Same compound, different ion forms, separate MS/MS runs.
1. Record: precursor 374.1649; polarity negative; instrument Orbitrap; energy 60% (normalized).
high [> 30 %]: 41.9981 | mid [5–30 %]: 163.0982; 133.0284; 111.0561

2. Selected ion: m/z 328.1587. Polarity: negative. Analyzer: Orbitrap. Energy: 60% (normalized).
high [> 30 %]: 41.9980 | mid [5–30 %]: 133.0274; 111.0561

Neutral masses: 329.1667 from 374.1649 as [M+HCOO]-; 329.1660 from 328.1587 as [M-H]-.
{"formula": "C14H21F2N5O2", "fragments": "from the [M+HCOO]- precursor, 111.0561 C5H7N2O-, 41.9981 CNO-", "smiles": "CC(C)Cn1ncc(NC(=O)N2CCNC(=O)C2C)c1C(F)F"}
